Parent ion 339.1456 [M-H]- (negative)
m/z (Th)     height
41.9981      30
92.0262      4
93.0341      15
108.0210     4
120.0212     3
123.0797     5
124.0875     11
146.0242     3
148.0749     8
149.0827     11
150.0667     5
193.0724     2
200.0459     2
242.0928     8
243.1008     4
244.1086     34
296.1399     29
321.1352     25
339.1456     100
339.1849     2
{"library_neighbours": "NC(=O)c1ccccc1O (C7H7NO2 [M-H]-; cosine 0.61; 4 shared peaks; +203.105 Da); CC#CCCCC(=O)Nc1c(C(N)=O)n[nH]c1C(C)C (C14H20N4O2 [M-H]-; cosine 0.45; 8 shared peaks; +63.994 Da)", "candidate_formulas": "C12H21N8O2P (+1.1 ppm), C18H20N4O3 (-2.0 ppm), C11H17FN10O2 (+2.6 ppm), C15H29FO3S2 (-3.9 ppm); 27 CHNOPSFCl formulas within 5 ppm", "formula": "C18H20N4O3", "fragments": "296.1399 C17H18N3O2-; 244.1086 C13H14N3O2-; 41.9981 CNO-", "neutral_losses": "CHNO (isocyanic acid) to 296.1399", "diagnostic_ions": "41.9981 = cyanate", "rdbe": "11", "smiles": "C#CCCOc1ccc(C(=O)Nc2c(C(N)=O)n[nH]c2C(C)C)cc1", "instrument": "Orbitrap ID-X", "collision_energy": "stepped or merged NCE 20/30/60"}
